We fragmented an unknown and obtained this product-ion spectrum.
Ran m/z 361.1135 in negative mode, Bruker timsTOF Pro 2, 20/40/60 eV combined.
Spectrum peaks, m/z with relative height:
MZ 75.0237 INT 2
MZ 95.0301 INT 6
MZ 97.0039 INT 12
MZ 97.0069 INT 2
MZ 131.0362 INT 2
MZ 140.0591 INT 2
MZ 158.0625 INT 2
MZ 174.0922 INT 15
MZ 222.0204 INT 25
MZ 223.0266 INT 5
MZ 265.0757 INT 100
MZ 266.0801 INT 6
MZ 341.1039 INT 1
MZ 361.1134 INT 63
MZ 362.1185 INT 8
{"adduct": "[M-H]-", "formula": "C19H20ClFN2O2", "smiles": "CC(C)C(NC(=O)c1ccccc1F)C(=O)NCc1cccc(Cl)c1"}
